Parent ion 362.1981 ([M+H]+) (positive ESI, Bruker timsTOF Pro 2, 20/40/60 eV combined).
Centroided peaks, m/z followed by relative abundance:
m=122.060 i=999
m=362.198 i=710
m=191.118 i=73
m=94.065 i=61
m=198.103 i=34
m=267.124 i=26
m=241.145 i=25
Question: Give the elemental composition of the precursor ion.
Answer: C21H24N5O+
Question: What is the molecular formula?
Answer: C21H23N5O
Question: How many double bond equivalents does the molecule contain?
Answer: 13
Question: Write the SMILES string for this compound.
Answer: Cc1ccc(C(=O)N2CCN(c3ccnc(-c4ccccc4)n3)CC2)n1C
Question: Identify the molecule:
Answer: 4-[4-(1,5-dimethyl-1H-pyrrole-2-carbonyl)piperazin-1-yl]-2-phenylpyrimidine
